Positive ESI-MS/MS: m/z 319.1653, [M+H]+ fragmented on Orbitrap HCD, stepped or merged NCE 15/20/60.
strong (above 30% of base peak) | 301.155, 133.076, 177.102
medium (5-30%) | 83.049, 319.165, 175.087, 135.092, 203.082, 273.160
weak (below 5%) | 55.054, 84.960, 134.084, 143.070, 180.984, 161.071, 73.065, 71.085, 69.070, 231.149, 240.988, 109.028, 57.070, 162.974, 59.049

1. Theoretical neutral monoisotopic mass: 318.1580
2. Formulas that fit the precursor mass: C8H24FN6O4P (-0.1 ppm), C17H22N2O4 (+0.2 ppm), C9H24ClFN6O3 (-0.7 ppm), C12H25F3N2O2S (-2.7 ppm), C10H19F5N6 (-3.5 ppm); 18 CHNOPSFCl formulas within 5 ppm
3. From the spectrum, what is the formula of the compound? C17H22N2O4
4. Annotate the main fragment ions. 301.155 C17H21N2O3+, 273.160 C16H21N2O2+, 203.082 C11H11N2O2+, 177.102 C10H13N2O+, 175.087 C10H11N2O+, 135.092 C8H11N2+, 133.076 C8H9N2+, 83.049 C5H7O+
5. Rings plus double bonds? 8
6. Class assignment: Indoles and derivatives
7. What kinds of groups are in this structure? carboxylic acid, amide, benzene ring
8. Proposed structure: CC(=O)N1CCc2cc(NC(=O)CC(C)(C)CC(=O)O)ccc21
